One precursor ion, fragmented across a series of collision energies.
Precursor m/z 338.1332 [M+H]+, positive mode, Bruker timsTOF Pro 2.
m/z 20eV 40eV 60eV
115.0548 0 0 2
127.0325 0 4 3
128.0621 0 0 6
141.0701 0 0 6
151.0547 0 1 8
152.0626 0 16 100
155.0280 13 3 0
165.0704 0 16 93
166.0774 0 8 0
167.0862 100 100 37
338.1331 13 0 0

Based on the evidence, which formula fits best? C19H19N3OS
Deduced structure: Cn1ccnc1SCC(=O)NC(c1ccccc1)c1ccccc1
